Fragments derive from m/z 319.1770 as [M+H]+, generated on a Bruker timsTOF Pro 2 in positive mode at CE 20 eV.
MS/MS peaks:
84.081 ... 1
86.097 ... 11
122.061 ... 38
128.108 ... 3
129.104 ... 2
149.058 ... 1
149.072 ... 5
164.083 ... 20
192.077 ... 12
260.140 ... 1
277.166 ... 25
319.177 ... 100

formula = C16H22N4O3
smiles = c1(Cc2noc(C(CC(C)C)NC(C)=O)n2)ccc(OC)nc1
